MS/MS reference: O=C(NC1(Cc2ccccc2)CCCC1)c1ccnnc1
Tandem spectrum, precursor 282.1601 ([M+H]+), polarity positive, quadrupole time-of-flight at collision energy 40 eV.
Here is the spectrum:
{"mass_to_charge": [79.0296, 81.0453, 84.0811, 96.0561, 97.0401, 107.0245, 124.0512, 215.0831],
 "int": [7, 31, 2, 5, 3, 15, 100, 2],
 "ion": ["C4H3N2+", "C4H5N2+", "C5H10N+", "C4H6N3+", "", "C5H3N2O+", "C5H6N3O+", ""]}
